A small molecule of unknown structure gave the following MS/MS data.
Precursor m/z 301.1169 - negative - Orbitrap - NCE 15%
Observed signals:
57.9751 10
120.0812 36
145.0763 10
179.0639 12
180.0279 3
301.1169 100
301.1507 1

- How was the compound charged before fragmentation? [M-H]-
- What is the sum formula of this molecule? C17H19FN2S
- Output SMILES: Cc1ccc(C)c(NC(=S)NCCc2ccc(F)cc2)c1
